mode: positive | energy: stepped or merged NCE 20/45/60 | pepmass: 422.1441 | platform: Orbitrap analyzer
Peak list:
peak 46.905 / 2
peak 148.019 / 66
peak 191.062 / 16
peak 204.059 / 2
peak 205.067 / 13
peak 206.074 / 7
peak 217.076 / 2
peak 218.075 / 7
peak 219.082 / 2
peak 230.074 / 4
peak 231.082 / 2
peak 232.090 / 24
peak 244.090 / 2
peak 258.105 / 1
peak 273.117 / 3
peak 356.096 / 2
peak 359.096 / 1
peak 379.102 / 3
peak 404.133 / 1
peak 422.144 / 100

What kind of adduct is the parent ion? [M+H]+. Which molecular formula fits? C22H20FN5OS. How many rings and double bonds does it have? 15. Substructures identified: amide, nitrile, benzene ring, pyridine, piperazine, thiazole, aryl fluoride. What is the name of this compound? 4-({4-[5-(4-ETHYL-1,3-THIAZOL-2-YL)-2-PYRIDYL]PIPERAZINO}CARBONYL)-3-FLUOROBENZONITRILE. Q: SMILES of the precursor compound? C1CN(C(=O)c2ccc(C#N)cc2F)CCN1c1ccc(-c2nc(CC)cs2)cn1.
